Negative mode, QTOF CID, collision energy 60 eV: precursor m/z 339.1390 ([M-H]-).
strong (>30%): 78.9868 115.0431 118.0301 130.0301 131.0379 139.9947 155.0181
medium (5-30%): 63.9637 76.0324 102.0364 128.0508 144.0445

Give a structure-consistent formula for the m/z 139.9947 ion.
C6H4O2S-
Give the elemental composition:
C16H24N2O4S
Elucidated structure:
CC(C)CC(NC(=O)c1ccc(S(C)(=O)=O)cc1)C(=O)N(C)C
